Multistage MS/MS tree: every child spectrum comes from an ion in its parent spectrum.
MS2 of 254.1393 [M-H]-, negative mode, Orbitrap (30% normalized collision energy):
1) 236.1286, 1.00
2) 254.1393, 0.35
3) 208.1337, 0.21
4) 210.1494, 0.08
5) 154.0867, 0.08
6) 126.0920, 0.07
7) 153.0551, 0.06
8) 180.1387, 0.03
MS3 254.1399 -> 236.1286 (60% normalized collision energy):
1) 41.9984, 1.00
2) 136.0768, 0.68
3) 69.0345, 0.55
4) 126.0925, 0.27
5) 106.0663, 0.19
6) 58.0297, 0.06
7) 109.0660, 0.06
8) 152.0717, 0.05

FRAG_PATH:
C13H20NO4- -(H2O)-> C13H18NO3-
1. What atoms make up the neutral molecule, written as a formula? C13H21NO4
2. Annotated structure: O=C(O)C1CCCC(C(=O)NCC2(CO)CC2)C1
